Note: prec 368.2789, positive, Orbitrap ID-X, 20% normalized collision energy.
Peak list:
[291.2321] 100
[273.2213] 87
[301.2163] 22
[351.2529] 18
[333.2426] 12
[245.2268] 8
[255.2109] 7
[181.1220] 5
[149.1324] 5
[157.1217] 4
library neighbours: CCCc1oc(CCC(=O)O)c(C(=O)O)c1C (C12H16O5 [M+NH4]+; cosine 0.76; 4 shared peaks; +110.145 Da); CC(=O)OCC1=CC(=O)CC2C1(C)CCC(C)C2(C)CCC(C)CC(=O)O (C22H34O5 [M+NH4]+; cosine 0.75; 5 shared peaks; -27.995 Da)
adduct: [M+NH4]+
formula: C21H34O4
precursor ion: C21H38NO4+
fragments: 301.2163 C20H29O2+; 291.2321 C19H31O2+; 273.2213 C19H29O+
class: Diterpenoids
smiles: C=C1CCC2C(C)(C(=O)OC)CCCC2(C)C1CCC(C)CC(=O)O
name: 1-Naphthalenepentanoic acid, decahydro-5-(methoxycarbonyl)-beta,5,8a-trimethyl-2-methylene-
